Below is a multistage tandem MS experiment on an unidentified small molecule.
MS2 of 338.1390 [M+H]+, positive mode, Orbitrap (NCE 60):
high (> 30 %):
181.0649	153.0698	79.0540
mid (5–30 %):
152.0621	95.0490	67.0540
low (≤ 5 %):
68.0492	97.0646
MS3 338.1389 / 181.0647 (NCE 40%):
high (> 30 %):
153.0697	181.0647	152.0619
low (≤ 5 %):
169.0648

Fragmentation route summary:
C20H20NO4+, minus C7H11NO3 gives C13H9O+
- Determine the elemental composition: C20H19NO4
- Structure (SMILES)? O=C(O)c1ccccc1-c1ccccc1C(=O)NC1CC2CCC1O2
